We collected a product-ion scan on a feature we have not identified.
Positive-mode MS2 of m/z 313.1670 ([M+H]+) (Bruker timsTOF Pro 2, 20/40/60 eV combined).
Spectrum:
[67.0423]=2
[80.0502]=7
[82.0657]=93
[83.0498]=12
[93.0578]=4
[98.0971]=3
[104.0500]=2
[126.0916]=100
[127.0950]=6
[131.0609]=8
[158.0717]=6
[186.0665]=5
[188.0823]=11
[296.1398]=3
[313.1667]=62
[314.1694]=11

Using [M+H]+, the arithmetic 313.1670 - 1.0073 gives 312.1597 Da for M.
Formula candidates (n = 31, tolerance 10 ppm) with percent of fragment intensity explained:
C8H22FN8O2P +3.2 ppm, 88%
C17H20N4O2 +3.5 ppm, 94%
C10H17FN10O +8.5 ppm, 92%
Rather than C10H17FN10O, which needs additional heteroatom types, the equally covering C17H20N4O2 is selected (+3.5 ppm, RDBE 10).
Identify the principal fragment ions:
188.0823 C10H10N3O+, loss of C7H11NO
126.0916 C7H12NO+, loss of C10H9N3O
83.0498 C5H7O+, loss of C12H14N4O
82.0657 C5H8N+, loss of C12H13N3O2
80.0502 C5H6N+, loss of C12H15N3O2
Assign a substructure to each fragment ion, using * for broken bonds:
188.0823 *Nc1ccc(Oc2cnccn2)cc1
126.0916 *C(=O)CC1CCNCC1
82.0657 *C1CCNCC1
Final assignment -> 2-(piperidin-4-yl)-N-[4-(pyrazin-2-yloxy)phenyl]acetamide, C17H20N4O2, O=C(CC1CCNCC1)Nc1ccc(Oc2cnccn2)cc1
